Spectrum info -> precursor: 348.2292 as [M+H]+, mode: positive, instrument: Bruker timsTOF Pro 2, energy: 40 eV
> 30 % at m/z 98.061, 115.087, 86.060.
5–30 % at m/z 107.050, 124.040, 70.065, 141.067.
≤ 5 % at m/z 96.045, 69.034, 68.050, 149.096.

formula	C19H29N3O3
smiles	CC(CCc1ccc(OC(C)C)cc1)NC(=O)N1CCC(C(N)=O)C1
